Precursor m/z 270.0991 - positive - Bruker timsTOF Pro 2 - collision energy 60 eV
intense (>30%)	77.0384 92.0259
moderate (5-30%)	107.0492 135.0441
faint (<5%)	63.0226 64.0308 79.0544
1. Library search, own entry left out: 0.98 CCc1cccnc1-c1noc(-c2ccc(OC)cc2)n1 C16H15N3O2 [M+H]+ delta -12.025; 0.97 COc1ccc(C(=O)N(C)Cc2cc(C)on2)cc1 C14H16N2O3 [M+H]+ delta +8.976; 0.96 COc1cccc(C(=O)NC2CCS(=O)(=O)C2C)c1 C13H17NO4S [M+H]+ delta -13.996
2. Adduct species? [M+H]+
3. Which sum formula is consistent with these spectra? C13H11N5O2
4. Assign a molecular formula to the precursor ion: C13H12N5O2+
5. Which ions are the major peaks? 135.0441 C8H7O2+; 107.0492 C7H7O+; 79.0544 C6H7+; 77.0384 C6H5+; 63.0226 C5H3+
6. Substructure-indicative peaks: 135.0441 = methylenedioxybenzyl or methoxybenzoyl; 77.0384 = phenyl
7. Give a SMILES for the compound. COc1ccc(C(=O)Nc2ccnc3ncnn23)cc1
